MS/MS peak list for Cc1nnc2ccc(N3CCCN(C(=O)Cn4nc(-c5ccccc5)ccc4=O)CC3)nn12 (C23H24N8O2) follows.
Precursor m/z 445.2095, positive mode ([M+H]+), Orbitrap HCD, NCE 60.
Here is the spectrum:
233.151 : 31 (C11H17N6+), 213.066 : 4 (C12H9N2O2+), 185.071 : 100 (C11H9N2O+), 176.093 : 3 (C8H10N5+), 158.060 : 4, 157.076 : 10 (C10H9N2+), 135.067 : 2 (C6H7N4+), 130.065 : 4
